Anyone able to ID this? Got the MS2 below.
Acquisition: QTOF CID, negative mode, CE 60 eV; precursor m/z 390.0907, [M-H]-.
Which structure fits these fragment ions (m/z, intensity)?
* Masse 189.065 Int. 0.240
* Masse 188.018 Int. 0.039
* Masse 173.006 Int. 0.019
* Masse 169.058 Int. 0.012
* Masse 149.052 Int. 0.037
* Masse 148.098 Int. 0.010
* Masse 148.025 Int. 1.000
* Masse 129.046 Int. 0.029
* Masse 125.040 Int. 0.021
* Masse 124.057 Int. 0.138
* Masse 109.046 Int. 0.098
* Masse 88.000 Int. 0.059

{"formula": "C16H17F4N3O2S", "name": "3-fluoro-5-methyl-N-{[2-(trifluoromethyl)-5H,6H,7H,8H-imidazo[1,2-a]pyridin-6-yl]methyl}benzene-1-sulfonamide", "smiles": "Cc1cc(F)cc(S(=O)(=O)NCC2CCc3nc(C(F)(F)F)cn3C2)c1"}
